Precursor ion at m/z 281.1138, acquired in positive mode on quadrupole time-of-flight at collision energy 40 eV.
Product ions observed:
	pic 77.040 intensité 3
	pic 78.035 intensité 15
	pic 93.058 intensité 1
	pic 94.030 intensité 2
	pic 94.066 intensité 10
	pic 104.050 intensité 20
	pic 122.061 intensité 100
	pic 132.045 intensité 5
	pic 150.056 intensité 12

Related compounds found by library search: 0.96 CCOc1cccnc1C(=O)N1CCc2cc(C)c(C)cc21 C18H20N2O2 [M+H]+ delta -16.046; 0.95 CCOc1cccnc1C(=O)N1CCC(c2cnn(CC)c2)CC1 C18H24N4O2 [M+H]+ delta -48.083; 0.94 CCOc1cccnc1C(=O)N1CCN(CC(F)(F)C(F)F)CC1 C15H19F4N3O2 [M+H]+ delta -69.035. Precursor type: [M+H]+. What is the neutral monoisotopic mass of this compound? 280.1059. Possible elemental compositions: C13H22ClFOS (+0.5 ppm), C13H16N2O5 (+2.1 ppm), C11H18F2N2O2S (+2.9 ppm), C16H15F3O (-3.5 ppm), C14H17FN2OS (+7.0 ppm); 26 CHNOPSFCl formulas within 10 ppm. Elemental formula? C13H16N2O5. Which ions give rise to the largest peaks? 122.061 C7H8NO+; 104.050 C7H6N+; 78.035 C5H4N+. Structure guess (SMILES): CCOc1cccnc1C(=O)N1CCOC(C(=O)O)C1. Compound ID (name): 4-(3-ethoxypyridine-2-carbonyl)morpholine-2-carboxylic acid.
